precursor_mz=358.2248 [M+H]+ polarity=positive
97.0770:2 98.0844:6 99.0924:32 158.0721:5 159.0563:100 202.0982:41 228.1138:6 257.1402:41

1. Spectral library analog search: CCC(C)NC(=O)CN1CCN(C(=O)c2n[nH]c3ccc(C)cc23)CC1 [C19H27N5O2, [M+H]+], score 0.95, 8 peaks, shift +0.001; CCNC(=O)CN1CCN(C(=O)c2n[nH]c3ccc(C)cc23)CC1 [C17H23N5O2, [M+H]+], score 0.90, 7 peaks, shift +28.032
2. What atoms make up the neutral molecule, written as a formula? C19H27N5O2
3. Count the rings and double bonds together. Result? 9
4. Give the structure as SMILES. CCN(CC)C(=O)CN1CCN(C(=O)c2n[nH]c3ccc(C)cc23)CC1
5. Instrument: Bruker timsTOF Pro 2
6. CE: 40 eV
7. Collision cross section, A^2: 197.5
